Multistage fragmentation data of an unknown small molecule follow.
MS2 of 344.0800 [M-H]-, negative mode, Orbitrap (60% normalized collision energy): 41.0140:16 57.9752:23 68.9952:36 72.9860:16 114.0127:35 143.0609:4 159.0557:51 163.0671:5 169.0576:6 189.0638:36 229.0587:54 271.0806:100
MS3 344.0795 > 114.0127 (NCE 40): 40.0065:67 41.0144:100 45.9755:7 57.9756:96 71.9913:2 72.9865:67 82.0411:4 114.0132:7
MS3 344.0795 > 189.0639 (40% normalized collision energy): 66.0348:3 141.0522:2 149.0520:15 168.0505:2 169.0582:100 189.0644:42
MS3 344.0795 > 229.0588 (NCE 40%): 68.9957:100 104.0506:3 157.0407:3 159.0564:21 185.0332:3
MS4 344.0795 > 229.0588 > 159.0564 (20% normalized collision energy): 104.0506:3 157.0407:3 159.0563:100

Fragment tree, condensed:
C13H13F3N5OS- -(C10H9F3N2O)-> C3H4N3S-
C13H13F3N5OS- -(C5H5N3OS)-> C8H8F3N2-
{"formula": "C13H14F3N5OS", "name": "N-(5-methyl-1,3,4-thiadiazol-2-yl)-2-[3-(trifluoromethyl)-4,5,6,7-tetrahydro-1H-indazol-1-yl]acetamide", "smiles": "N(C(=O)Cn1nc(C(F)(F)F)c2c1CCCC2)c1nnc(C)s1"}
